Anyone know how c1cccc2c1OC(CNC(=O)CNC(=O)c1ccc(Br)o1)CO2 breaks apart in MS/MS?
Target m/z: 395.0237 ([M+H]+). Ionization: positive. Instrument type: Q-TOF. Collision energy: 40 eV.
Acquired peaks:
below 5% | 229.945 [C7H5BrNO3+]
5-30% | 119.050 [C8H7O+]; 149.060 [C9H9O2+]; 201.951 [C6H5BrNO2+]
above 30% of base peak | 166.087 [C9H12NO2+]; 172.924 [C5H2BrO2+]
